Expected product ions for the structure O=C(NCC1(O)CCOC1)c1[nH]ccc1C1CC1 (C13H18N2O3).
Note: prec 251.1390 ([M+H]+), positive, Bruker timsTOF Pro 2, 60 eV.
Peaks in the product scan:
77.039	100
78.034	5
79.055	63
80.049	4
82.065	2
104.050	9
105.058	8
106.066	60
115.055	3
CCS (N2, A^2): 155.4
